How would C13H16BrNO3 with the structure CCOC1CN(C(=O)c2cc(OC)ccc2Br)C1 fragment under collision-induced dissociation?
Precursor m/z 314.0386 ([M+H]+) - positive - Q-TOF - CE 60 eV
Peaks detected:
BIG PEAKS (above 30% of base peak)	78.0473 [C6H6+], 154.9494 [C6H4Br+], 169.9367 [C6H3BrO+]
MID-SIZE PEAKS (5-30%)	77.0394 [C6H5+], 120.0449 [C7H6NO+], 141.9417 [C5H3Br+], 148.0400 [C8H6NO2+], 156.9660 [C6H6Br+], 184.9603 [C7H6BrO+], 212.9559 [C8H6BrO2+]
SMALL PEAKS (below 5%)	75.0239 [C6H3+], 182.9551
CCS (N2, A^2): 161.5
